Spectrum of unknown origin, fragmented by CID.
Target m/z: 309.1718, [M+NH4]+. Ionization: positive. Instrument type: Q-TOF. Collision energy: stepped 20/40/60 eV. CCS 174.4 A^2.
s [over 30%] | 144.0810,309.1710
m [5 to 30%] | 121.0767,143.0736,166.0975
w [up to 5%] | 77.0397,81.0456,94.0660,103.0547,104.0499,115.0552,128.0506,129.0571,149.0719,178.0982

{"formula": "C15H18FN3O2", "smiles": "Cn1nc(C(=O)NCC(C)(C)c2cccc(F)c2)cc1O"}
